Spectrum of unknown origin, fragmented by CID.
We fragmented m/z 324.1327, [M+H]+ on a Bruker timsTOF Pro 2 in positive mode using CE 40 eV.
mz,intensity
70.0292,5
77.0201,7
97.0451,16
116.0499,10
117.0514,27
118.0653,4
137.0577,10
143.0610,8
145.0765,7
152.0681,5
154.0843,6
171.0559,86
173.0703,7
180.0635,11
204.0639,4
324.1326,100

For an [M+H]+ ion, the uncharged species has mass 324.1327 - 1.0073 = 323.1254 Da.
The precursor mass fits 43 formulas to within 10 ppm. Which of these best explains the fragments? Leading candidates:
C11H14FN9O2 -0.1 ppm, 84%
C12H18N7O2P -1.7 ppm, 77%
C13H18ClN7O -2.2 ppm, 77%
C16H16F3N3O +2.7 ppm, 97%
C14H13N9O +3.5 ppm, 77%
Given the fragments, C16H16F3N3O is the most plausible formula (+2.7 ppm; RDBE 9).
Key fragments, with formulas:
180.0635 C7H9F3NO+, loss of C9H8N2
171.0559 C10H7N2O+, loss of C6H10F3N
137.0577 C6H8F3+, loss of C10H9N3O
117.0514 C6H7F2+, loss of C10H10FN3O
97.0451 C6H6F+, loss of C10H11F2N3O
Putative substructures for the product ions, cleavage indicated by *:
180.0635 *C(=O)N1CCCC(C(F)(F)F)C1
171.0559 *C(=O)c1cncn1-c1ccccc1
137.0577 *CCCC(C*)C(F)(F)F
Conclusion: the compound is O=C(c1cncn1-c1ccccc1)N1CCCC(C(F)(F)F)C1, formula C16H16F3N3O.
